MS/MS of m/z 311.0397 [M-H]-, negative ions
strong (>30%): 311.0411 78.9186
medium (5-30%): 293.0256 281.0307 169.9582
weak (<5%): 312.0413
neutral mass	312.0473
formula	C13H17BrN2O2
precursor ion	C13H16BrN2O2-
fragments	281.0307 C12H14BrN2O-, 78.9186 Br-
groups	amide; aniline nitrogen; benzene ring; aryl bromide
name	N-{2-[(3-bromophenyl)amino]ethyl}oxolane-3-carboxamide
smiles	O=C(NCCNc1cccc(Br)c1)C1CCOC1
instrument	Bruker timsTOF Pro 2
collision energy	stepped 20/40/60 eV
ccs	166.8
